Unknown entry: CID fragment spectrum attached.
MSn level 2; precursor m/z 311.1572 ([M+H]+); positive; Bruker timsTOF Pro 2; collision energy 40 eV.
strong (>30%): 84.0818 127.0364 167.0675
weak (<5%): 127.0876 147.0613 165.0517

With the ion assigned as [M+H]+, the free molecule has mass 311.1572 - 1.0073 = 310.1499.
28 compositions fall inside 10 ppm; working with C16H20F2N2O2 (+2.1 ppm; RDBE 7).
Identify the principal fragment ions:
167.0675 C10H9F2+, loss of C6H12N2O2
127.0364 C7H5F2+, loss of C9H16N2O2
84.0818 C5H10N+, loss of C11H11F2NO2
The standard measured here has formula C16H20F2N2O2 and structure O=C(NC1CCCc2c(F)cc(F)cc21)NC1CCCC1O.
